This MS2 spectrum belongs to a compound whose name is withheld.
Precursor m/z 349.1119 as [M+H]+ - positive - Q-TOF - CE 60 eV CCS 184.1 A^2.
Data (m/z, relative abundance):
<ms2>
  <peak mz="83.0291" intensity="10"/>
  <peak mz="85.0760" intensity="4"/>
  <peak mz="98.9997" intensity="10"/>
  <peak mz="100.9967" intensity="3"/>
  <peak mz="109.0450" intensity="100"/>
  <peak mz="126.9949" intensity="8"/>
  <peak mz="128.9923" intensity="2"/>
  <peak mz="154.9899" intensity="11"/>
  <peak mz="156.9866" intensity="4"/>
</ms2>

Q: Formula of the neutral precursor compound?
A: C18H18ClFN2O2
Q: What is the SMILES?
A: Oc1ccc(Cl)cc1C(=O)N1CCN(Cc2ccccc2F)CC1
